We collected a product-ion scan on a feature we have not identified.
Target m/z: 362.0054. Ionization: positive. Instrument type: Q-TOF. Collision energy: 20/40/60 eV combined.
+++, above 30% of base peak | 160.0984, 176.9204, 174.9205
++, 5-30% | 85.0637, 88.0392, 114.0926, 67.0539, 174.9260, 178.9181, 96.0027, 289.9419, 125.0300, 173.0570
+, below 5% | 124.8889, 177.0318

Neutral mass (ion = [M+H]+): 362.0054 - 1.0073 = 360.9981 Da.
The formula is C13H16BrNO4S (-0.6 ppm, RDBE 6).
Interpreting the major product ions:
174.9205 C5H4BrS+, loss of C8H13NO4
160.0984 C7H14NO3+, loss of C6H3BrOS
114.0926 C6H12NO+, loss of C7H5BrO3S
96.0027 C5H4S+, loss of C8H13BrNO4
88.0392 C3H6NO2+, loss of C10H11BrO2S
85.0637 C5H9O+, loss of C8H8BrNO3S
67.0539 C5H7+, loss of C8H10BrNO4S
Interpreted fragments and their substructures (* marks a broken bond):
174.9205 *Cc1ccc(Br)s1
160.0984 *N(CC(=O)O)C1CCOCC1
114.0926 *CN(*)C1CCOCC1
96.0027 *Cc1ccc(*)s1
Match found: C13H16BrNO4S / O=C(O)CN(C(=O)Cc1ccc(Br)s1)C1CCOCC1
